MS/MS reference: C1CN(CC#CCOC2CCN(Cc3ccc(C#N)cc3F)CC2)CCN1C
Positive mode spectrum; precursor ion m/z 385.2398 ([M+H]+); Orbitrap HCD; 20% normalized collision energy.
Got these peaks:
mz = 113.107; 217.114; 385.240
INTENSITY = 6; 8; 100
annotation = C6H13N2+; C13H14FN2+; C22H30FN4O+
